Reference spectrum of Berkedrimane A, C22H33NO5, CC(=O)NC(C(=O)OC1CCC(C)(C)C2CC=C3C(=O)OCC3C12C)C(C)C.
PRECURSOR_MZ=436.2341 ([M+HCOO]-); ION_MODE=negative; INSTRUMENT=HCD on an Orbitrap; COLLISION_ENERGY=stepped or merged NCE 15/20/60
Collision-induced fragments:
strong (>30%): 44.9978 [CHO2-] 140.0713 [C7H10NO2-]
medium (5-30%): 112.0766 [C6H10NO-] 436.2323
weak (<5%): 390.2264 [C22H32NO5-]
